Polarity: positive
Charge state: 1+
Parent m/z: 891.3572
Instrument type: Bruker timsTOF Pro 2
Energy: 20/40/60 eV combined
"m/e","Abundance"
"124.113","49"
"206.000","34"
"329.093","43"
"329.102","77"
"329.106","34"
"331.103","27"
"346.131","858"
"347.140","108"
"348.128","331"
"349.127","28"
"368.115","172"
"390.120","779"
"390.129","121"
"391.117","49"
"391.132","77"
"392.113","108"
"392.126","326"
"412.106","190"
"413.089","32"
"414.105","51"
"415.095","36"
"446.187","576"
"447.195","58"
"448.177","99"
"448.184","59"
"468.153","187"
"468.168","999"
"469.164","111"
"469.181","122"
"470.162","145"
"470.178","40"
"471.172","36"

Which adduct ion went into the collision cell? [2M+H]+. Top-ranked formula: C23H28ClN3O4. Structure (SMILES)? C1(NC(=O)OC(C)(C)C)CCCC2CN(C(=O)c3ncoc3-c3ccccc3Cl)CC21.
